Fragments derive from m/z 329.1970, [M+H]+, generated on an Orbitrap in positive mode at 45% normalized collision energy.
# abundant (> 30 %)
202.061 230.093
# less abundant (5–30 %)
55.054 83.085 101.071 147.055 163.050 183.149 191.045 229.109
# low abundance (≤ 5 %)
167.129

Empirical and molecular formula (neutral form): C18H24N4O2. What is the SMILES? O=C(NCCCNC1CCCCC1)c1nc(=O)c2ccccc2[nH]1.
